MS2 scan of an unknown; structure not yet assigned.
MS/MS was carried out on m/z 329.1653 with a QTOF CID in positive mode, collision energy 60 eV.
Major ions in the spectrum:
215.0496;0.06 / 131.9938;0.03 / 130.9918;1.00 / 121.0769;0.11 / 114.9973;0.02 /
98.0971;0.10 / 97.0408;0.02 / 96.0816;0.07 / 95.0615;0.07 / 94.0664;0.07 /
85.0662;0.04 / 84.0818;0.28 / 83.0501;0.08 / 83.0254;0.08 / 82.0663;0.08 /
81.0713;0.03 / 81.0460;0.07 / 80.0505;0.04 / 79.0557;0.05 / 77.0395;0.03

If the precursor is [M+H]+, then M = 329.1653 - 1.0073 = 328.1580 Da.
Taking C14H24N4O3S from the 41 candidates at 10 ppm (+3.4 ppm error, RDBE 5).
The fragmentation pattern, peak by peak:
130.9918 C3H3N2O2S+, loss of C11H22N2O
121.0769 C7H9N2+, loss of C7H16N2O3S
98.0971 C6H12N+, loss of C8H13N3O3S
84.0818 C5H10N+, loss of C9H15N3O3S; tetrahydropyridinium (piperidine type)
83.0501 C5H7O+, loss of C9H18N4O2S
82.0663 C5H8N+, loss of C9H17N3O3S
81.0460 C4H5N2+, loss of C10H20N2O3S
Give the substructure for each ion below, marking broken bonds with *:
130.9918 *n1cc(S(*)(=O)=O)cn1
83.0501 *C1CCOCC1
82.0663 *C1CCCCN1*
Structure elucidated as C1CC(n2cc(S(=O)(=O)N3CCCCC3CN)cn2)CCO1; its formula is C14H24N4O3S.
